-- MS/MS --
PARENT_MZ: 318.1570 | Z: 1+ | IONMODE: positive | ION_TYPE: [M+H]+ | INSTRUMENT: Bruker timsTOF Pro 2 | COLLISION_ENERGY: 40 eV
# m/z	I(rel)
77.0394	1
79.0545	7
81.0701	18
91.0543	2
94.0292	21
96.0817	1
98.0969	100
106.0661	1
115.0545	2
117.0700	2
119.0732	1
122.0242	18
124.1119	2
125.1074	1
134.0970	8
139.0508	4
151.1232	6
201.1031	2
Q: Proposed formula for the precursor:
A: C15H20N5O3+
Q: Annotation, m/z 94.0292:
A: C5H4NO+
Q: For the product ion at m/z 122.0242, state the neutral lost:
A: C9H16N4O
Q: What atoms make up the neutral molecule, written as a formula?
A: C15H19N5O3
Q: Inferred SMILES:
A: O=C(NC1CCCCC1n1cc(CO)nn1)c1ncccc1O
